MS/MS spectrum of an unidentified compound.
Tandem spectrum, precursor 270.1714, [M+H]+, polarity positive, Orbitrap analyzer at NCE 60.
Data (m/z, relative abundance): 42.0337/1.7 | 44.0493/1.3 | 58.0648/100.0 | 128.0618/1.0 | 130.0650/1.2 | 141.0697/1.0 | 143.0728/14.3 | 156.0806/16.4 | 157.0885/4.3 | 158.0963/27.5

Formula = C15H19N5
Class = Tryptamines and derivatives
Groups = tertiary amine, benzene ring, indole
Name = rizatriptan
Smiles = [nH]1cc(CCN(C)C)c2cc(Cn3cncn3)ccc12
